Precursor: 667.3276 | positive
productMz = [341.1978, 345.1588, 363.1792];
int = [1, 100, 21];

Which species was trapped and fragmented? [2M+Na]+. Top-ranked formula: C17H23FN2O3. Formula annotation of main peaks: 345.1588 C17H23FN2NaO3+. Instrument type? Bruker timsTOF Pro 2. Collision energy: 40 eV. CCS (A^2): 256.4.
